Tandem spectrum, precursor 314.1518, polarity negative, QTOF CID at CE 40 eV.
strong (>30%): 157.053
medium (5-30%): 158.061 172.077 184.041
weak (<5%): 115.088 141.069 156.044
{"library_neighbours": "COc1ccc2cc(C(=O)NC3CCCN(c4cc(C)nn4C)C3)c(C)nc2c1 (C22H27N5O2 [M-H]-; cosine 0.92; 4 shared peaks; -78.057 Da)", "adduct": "[M-H]-", "formula": "C17H21N3O3", "smiles": "CCNC(=O)C(C)NC(=O)c1c[nH]cc1-c1ccccc1OC"}
